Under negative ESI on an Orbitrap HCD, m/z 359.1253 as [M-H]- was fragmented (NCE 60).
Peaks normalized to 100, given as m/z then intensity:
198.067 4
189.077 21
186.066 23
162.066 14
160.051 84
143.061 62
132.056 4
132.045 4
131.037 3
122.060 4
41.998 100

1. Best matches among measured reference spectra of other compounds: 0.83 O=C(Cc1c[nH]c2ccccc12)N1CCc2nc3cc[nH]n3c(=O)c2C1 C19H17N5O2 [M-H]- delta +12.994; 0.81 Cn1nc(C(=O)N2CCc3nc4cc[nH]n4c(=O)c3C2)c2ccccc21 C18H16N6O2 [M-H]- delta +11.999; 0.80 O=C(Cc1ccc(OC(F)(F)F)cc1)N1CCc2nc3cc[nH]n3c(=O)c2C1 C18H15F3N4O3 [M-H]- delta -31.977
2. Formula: C19H16N6O2
3. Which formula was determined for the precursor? C19H15N6O2-
4. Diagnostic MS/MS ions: 41.998 = cyanate
5. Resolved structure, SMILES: O=C(c1cc(-c2ccccc2)n[nH]1)N1CCc2nc3cc[nH]n3c(=O)c2C1
